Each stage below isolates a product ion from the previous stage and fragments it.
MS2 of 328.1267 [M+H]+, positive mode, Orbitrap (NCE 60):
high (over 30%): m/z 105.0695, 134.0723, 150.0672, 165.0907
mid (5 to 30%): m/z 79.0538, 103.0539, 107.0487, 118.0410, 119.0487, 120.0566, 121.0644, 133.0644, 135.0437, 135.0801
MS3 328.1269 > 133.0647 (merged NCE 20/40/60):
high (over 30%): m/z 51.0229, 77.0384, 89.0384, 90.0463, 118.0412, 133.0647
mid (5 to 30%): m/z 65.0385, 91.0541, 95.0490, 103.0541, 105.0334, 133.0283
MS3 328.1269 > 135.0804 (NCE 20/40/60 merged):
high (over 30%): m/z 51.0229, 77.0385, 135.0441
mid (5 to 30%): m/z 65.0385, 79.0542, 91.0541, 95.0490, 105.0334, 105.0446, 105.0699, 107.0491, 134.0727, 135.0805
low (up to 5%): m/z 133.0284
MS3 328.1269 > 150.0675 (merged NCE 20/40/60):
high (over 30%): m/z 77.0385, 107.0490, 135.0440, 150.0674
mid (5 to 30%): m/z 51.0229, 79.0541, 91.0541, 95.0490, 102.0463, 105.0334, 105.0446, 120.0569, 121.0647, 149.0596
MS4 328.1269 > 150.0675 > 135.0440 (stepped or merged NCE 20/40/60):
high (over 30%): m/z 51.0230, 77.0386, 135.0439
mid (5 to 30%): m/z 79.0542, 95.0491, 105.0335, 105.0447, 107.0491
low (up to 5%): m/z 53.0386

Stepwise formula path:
C15H17F3N3O2+ -(C6H8F3N3O)-> C9H9O+
C15H17F3N3O2+ -(C6H6F3N3O)-> C9H11O+
Empirical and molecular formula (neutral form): C15H16F3N3O2
Putative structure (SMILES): COc1ccc(CCNc2nccc(C(F)(F)F)n2)cc1OC
Which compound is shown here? N-[2-(3,4-dimethoxyphenyl)ethyl]-4-(trifluoromethyl)pyrimidin-2-amine
